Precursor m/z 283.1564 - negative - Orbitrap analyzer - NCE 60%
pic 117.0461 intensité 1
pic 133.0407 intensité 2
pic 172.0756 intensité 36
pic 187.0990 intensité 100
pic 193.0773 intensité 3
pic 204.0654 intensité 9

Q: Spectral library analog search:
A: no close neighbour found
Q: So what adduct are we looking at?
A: [M-H]-
Q: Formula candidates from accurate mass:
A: C16H20N4O (-0.1 ppm), C12H25FO6 (+0.6 ppm), C13H21FN4O2 (-4.1 ppm); 8 CHNOPSFCl formulas within 5 ppm
Q: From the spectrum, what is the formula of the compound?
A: C16H20N4O
Q: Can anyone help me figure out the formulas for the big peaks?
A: 187.0990 C10H11N4-, 172.0756 C9H8N4-
Q: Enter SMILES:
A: N(C(=O)C1CCCC1)c1ccccc1-c1n[nH]c(CC)n1
